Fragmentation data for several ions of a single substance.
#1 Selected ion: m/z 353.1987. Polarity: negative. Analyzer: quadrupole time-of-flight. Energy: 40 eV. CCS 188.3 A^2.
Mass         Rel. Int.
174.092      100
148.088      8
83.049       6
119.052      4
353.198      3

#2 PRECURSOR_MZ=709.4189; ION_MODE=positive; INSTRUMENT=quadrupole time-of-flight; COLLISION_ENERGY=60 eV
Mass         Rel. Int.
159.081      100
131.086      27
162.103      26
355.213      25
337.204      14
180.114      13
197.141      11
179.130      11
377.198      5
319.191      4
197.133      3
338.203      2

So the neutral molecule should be 354.2060 from 353.1987 as [M-H]-; 354.2058 from 709.4189 as [2M+H]+.
1. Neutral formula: C20H26N4O2
2. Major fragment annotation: from the [M-H]- precursor, 174.092 C11H12NO-; 148.088 C8H10N3-; 119.052 C8H7O-; 83.049 C5H7O-
3. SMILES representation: Cc1ccc(C2CC2)c(C(=O)NCC2CC(c3nncn3C)CC2O)c1
